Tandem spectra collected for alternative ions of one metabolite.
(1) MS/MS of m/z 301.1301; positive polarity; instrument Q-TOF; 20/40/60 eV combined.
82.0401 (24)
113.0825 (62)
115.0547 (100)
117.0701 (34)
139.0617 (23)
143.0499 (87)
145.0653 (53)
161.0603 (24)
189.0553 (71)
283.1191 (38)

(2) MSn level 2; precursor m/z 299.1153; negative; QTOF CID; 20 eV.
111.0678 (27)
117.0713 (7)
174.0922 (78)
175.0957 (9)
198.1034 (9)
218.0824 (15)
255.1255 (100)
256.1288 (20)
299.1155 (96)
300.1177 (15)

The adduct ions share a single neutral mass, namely 300.1228 from 301.1301 as [M+H]+; 300.1226 from 299.1153 as [M-H]-.
formula	C15H16N4O3
fragments	from the [M-H]- precursor, 255.1255 C14H15N4O-, 218.0824 C12H12NO3-, 174.0922 C11H12NO-, 117.0713 C9H9-, 111.0678 C4H7N4-
smiles	CN(Cc1nnc[nH]1)C(=O)C1(C)Cc2ccccc2C(=O)O1
name	N,3-dimethyl-1-oxo-N-[(4H-1,2,4-triazol-3-yl)methyl]-3,4-dihydro-1H-2-benzopyran-3-carboxamide
